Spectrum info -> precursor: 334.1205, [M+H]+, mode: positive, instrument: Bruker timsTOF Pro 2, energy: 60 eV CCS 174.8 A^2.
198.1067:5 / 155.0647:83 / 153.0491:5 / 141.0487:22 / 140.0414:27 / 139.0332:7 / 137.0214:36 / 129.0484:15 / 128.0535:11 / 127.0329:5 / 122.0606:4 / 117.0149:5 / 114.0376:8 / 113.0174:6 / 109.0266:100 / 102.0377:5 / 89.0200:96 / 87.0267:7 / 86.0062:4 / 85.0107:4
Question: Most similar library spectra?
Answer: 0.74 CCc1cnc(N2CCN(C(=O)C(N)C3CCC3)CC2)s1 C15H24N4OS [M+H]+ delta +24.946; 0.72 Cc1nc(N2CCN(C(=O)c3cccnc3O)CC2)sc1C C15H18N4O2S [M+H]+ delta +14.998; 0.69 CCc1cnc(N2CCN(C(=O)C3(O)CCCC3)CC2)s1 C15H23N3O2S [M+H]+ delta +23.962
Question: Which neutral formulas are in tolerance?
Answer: C9H22ClFN5O3P (-0.2 ppm), C14H18F3N3OS (+2.9 ppm), C14H21F2N3S2 (-3.8 ppm); 70 CHNOPSFCl formulas within 10 ppm
Question: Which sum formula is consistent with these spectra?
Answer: C14H18F3N3OS
Question: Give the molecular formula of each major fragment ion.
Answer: 137.0214 C5H4F3O+, 109.0266 C4H4F3+, 89.0200 C4H3F2+
Question: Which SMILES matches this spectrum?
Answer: CCc1cnc(N2CCN(C(=O)C3CC3C(F)(F)F)CC2)s1
